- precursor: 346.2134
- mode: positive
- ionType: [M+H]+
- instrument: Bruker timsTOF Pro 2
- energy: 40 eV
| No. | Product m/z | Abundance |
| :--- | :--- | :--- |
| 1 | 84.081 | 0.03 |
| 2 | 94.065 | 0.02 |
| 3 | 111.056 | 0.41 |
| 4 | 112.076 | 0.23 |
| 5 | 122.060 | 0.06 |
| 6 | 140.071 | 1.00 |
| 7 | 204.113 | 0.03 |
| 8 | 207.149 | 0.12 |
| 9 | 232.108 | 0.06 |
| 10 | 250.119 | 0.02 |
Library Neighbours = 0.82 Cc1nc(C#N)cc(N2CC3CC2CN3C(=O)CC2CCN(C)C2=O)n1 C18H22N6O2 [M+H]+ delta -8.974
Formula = C19H27N3O3
Fragments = 232.108 C12H14N3O2+; 207.149 C12H19N2O+; 204.113 C11H14N3O+; 140.071 C7H10NO2+; 122.060 C7H8NO+; 112.076 C6H10NO+; 111.056 C5H7N2O+; 84.081 C5H10N+
Smiles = CN1CCC(C(=O)Nc2ncccc2OCC2CCCCC2)CC1=O
